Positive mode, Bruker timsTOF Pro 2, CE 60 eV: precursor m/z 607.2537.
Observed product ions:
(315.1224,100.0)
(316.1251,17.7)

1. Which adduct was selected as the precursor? [2M+Na]+
2. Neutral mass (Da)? 292.1324
3. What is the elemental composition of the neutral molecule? C17H16N4O
4. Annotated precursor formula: C34H32N8NaO2+
5. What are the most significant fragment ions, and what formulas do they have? 315.1224 C17H16N4NaO+
